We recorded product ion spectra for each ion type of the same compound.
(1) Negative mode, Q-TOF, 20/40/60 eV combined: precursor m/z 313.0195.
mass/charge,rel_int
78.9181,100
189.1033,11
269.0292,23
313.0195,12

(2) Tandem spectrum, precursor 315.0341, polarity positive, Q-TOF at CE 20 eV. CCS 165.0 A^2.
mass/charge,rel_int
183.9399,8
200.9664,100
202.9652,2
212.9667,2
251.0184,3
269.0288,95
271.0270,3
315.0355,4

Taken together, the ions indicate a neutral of 314.0268 from 313.0195 as [M-H]-; 314.0268 from 315.0341 as [M+H]+.
- From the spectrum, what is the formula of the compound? C12H15BrN2O3
- For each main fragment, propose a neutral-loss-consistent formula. from the [M-H]- precursor, 269.0292 C11H14BrN2O-, 189.1033 C11H13N2O-, 78.9181 Br-
- Suggested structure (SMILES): CCC(C)C(NC(=O)c1ccc(Br)cn1)C(=O)O
- Which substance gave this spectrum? (2S,3S)-2-[(5-bromopyridin-2-yl)formamido]-3-methylpentanoic acid
